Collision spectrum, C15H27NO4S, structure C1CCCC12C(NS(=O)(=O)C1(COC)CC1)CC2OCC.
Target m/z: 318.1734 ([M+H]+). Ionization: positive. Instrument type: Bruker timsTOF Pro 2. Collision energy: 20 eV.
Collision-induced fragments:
(79.055; 63) C6H7+,(85.065; 8) C5H9O+,(97.102; 8) C7H13+,(107.086; 100) C8H11+,(109.102; 7) C8H13+,(122.097; 10) C8H12N+,(123.105; 34) C8H13N+,(125.096; 17) C8H13O+,(149.027; 6) C5H9O3S+,(153.128; 39) C10H17O+,(176.144; 9),(222.186; 8)
CCS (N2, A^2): 168.6
